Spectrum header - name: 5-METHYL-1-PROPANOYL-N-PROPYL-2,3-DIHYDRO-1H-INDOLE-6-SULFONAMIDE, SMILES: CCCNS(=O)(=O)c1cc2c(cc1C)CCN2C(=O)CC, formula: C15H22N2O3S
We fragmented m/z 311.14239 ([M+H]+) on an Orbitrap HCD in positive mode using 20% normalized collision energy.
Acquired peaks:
M/Z | 206.11734 | 311.14197 | 188.10672 | 132.08052 | 216.11281 | 58.06502 | 252.06851
I | 100 | 35 | 17 | 10 | 7 | 6 | 3
